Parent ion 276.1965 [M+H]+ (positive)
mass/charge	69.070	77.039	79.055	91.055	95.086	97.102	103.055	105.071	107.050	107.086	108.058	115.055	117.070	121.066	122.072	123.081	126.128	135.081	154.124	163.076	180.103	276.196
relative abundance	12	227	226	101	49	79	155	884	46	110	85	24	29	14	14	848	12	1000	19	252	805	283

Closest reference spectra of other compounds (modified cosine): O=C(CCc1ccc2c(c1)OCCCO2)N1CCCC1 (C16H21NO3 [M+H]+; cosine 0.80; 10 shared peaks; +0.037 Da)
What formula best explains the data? C17H25NO2
Fragment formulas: 135.081 C9H11O+; 123.081 C8H11O+; 105.071 C8H9+
Substructures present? amide, benzene ring
Report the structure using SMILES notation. Cc1cc(C)cc(OCC(=O)NC2CCCCCC2)c1
Give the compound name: N-cycloheptyl-2-(3,5-dimethylphenoxy)acetamide
Instrument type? Bruker timsTOF Pro 2
Collision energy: stepped 20/40/60 eV
CCS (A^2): 177.3
